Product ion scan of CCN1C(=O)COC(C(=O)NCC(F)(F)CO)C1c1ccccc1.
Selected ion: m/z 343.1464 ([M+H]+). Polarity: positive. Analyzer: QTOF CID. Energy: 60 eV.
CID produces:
mass	height (%)	Annotation
120.027	28	C4H4F2NO+
118.065	32	C8H8N+
117.058	32	C8H7N+
105.070	55	C8H9+
103.055	57
91.054	100	C7H7+
90.047	33	C7H6+
86.060	76	C4H8NO+
Ion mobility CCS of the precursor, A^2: 175.2
